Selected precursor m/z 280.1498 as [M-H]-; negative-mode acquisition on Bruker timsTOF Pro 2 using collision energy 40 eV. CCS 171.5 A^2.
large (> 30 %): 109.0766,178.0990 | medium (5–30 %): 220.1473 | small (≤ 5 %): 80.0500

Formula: C14H23N3OS
Smiles: CC(C)c1cc(C(=O)N2CCSC(C(C)C)C2)n[nH]1
